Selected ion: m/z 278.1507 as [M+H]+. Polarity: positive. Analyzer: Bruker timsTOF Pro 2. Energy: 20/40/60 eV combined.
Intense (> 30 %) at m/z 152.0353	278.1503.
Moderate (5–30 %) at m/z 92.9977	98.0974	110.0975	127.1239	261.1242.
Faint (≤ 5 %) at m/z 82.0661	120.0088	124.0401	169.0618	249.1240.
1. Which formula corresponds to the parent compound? C14H19N3O3
2. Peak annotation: 152.0353 C7H6NO3+; 127.1239 C7H15N2+; 110.0975 C7H12N+; 98.0974 C6H12N+; 92.9977 C5HO2+
3. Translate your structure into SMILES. COc1cc(=O)[nH]cc1C(=O)NC1CCNC12CCC2
